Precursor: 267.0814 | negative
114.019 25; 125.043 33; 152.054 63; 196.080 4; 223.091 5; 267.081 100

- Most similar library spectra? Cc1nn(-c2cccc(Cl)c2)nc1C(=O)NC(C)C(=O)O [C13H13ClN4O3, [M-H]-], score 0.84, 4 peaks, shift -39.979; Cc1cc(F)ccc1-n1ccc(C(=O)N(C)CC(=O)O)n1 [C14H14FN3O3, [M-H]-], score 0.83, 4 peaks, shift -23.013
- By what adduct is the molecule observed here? [M-H]-
- Candidate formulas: C12H16N2O3S (+1.9 ppm), C9H15ClF2N4O (-5.9 ppm), C14H14F2O3 (-9.0 ppm); 28 CHNOPSFCl formulas within 10 ppm
- MolecularFormula: C12H16N2O3S
- Annotated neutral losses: CO2 (carbon dioxide) to 223.091
- Identify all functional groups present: carboxylic acid, amide, thiazole
- Proposed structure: CC(NC(=O)c1scnc1C1CCCC1)C(=O)O
- Which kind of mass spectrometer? Bruker timsTOF Pro 2
- Collision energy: 20 eV
- Collision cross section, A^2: 233.7
